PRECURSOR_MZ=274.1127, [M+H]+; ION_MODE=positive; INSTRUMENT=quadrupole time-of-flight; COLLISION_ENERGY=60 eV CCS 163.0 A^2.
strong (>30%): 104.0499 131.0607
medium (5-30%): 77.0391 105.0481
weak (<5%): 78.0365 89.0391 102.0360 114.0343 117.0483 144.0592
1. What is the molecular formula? C13H15N5S
2. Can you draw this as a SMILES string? CC(C)c1nsc(NCc2ccc3[nH]cnc3c2)n1
